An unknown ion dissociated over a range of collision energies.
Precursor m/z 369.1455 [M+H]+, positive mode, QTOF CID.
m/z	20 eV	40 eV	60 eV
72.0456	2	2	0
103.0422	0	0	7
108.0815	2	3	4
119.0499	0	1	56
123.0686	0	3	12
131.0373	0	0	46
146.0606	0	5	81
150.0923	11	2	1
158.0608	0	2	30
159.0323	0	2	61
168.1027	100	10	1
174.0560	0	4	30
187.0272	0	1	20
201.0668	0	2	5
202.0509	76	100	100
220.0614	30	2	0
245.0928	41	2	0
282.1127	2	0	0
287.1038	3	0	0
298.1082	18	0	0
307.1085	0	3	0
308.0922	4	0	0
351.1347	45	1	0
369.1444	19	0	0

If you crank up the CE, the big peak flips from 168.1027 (C9H14NO2+) to 202.0509 (C11H8NO3+).
- Fragmentation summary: 351.1347 C20H19N2O4+, 245.0928 C13H13N2O3+, 202.0509 C11H8NO3+, 174.0560 C10H8NO2+, 168.1027 C9H14NO2+, 159.0323 C9H5NO2+, 158.0608 C10H8NO+, 150.0923 C9H12NO+
- Give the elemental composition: C20H20N2O5
- What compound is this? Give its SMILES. COc1ccc2c(O)c(C(=O)N3CCOC(c4ccc(C)o4)C3)cnc2c1
